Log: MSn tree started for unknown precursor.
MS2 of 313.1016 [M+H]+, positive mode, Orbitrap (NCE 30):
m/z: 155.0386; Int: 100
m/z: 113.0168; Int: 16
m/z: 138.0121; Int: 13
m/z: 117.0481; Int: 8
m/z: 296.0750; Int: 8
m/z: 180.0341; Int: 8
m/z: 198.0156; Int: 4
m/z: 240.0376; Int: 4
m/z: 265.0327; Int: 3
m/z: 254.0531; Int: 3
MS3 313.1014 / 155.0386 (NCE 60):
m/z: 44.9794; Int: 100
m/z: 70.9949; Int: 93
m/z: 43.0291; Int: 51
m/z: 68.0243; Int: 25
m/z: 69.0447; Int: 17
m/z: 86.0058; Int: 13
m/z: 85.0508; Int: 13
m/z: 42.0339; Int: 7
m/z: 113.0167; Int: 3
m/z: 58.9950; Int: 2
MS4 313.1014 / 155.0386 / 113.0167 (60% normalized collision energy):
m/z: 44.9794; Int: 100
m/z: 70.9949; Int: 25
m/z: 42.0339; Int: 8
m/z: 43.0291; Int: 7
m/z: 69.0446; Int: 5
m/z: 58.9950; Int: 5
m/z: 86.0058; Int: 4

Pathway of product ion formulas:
C10H17N8S2+, minus C5H10N4S gives C5H7N4S+, minus CH2N2 gives C4H5N2S+
formula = C10H16N8S2
class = Organoheterocyclic compounds > Azoles > Thiazoles
smiles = C(CNC(=NC)NC#N)SCc1csc(N=C(N)N)n1
name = Tiotidine
